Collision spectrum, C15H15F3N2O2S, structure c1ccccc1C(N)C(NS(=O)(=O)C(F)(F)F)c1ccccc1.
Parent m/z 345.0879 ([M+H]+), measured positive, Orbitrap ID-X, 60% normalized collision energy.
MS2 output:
**over 30%** 194.0966 / 195.1044
**5 to 30%** 91.0541 / 104.0494 / 117.0573 / 167.0857 / 178.0780 / 193.0889
